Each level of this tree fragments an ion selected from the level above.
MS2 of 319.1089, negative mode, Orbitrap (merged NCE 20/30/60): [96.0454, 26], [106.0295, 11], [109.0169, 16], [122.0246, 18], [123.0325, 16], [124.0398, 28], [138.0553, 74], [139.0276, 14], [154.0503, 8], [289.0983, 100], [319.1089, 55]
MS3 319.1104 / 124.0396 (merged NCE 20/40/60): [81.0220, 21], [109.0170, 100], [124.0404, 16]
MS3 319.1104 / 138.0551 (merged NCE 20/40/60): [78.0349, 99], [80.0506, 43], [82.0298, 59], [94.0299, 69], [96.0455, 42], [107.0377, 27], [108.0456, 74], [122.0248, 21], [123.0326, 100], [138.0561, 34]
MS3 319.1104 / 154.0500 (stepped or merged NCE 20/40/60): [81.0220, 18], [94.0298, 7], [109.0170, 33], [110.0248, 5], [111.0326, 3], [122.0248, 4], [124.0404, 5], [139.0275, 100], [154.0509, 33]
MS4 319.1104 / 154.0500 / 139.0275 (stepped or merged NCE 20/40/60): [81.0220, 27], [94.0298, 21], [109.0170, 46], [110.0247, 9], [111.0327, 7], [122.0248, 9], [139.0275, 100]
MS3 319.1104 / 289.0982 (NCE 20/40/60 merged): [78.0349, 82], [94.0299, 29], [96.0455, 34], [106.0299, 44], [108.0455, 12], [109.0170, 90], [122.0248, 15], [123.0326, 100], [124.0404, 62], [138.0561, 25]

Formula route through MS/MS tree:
C16H16FN2O4-, minus C10H10FNO2 gives C6H6NO2-
C16H16FN2O4-, minus C9H8FNO2 gives C7H8NO2-
C16H16FN2O4-, minus C9H8FNO gives C7H8NO3-, minus CH3 gives C6H5NO3-
C16H16FN2O4-, minus CH2O gives C15H14FN2O3-
adduct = [M-H]-
formula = C16H17FN2O4
smiles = COc1cn(CC(=O)NCc2ccc(F)cc2)c(CO)cc1=O
